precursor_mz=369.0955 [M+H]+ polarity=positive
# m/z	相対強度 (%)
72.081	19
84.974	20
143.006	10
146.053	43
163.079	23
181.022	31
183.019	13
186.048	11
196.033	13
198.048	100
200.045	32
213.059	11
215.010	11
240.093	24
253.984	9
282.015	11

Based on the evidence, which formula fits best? C16H18ClFN4OS
Key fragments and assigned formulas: 198.048 C10H10ClFN+; 181.022 C10H7ClF+; 146.053 C10H7F+
Compound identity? N-[2-(4-chloro-3-fluorophenyl)-1-(propan-2-yl)pyrrolidin-3-yl]-1,2,3-thiadiazole-4-carboxamide
What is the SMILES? CC(C)N1CCC(NC(=O)c2csnn2)C1c1ccc(Cl)c(F)c1
Instrument: Bruker timsTOF Pro 2
Which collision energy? 40 eV
Collision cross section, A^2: 187.3
